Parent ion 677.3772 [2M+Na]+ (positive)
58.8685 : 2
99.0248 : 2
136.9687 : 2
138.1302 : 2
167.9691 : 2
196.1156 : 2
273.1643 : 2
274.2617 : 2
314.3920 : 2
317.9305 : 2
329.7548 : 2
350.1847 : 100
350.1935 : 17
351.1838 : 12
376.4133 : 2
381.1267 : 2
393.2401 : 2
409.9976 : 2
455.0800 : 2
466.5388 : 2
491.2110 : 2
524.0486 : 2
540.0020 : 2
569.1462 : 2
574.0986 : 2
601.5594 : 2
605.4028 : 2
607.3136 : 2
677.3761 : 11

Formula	C19H25N3O2
Fragments	350.1847 C19H25N3NaO2+
Smiles	CC1OCCCC1C(=O)Nc1cc(-c2ccccc2)nn1C(C)C
Instrument	Bruker timsTOF Pro 2
Collision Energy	20/40/60 eV combined
Ccs	267.4
